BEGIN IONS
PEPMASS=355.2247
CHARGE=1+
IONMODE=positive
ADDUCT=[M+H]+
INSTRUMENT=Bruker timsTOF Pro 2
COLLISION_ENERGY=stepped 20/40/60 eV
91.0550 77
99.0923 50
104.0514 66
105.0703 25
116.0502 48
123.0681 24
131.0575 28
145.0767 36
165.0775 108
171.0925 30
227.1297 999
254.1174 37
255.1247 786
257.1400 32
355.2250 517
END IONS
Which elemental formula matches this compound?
C19H26N6O
Assigned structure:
C1(c2nnc(NC(=O)c3ccc(CN4CCN(C)CC4)cc3)n2C)CC1
